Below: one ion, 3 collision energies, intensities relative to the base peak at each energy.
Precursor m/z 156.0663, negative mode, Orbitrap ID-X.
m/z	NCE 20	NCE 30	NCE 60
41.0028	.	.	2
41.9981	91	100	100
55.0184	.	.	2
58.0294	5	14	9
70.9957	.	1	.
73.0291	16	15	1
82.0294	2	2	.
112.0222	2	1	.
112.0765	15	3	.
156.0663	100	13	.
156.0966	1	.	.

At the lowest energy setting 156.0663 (C7H10NO3-) is the base peak; at the highest, 41.9981 (CNO-) is.
Adduct: [M-H]-. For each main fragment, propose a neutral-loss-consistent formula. 112.0765 C6H10NO-; 73.0291 C3H5O2-; 58.0294 C2H4NO-; 41.9981 CNO-. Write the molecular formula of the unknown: C7H11NO3. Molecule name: 2-(5-oxopyrrolidin-2-yl)propanoic acid. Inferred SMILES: CC(C(=O)O)C1CCC(=O)N1.
